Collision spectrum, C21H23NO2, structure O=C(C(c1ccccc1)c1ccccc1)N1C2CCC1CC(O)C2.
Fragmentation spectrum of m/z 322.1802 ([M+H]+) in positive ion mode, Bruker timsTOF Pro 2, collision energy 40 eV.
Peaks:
(68.050 19) C4H6N+, (77.039 7) C6H5+, (91.055 40) C7H7+, (93.071 18) C7H9+, (106.066 11) C7H8N+, (128.108 8) C7H14NO+, (134.061 8) C8H8NO+, (158.097 9) C11H12N+, (165.071 5) C13H9+, (167.087 100) C13H11+, (216.139 79) C14H18NO+, (322.181 29) C21H24NO2+
CCS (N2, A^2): 175.4
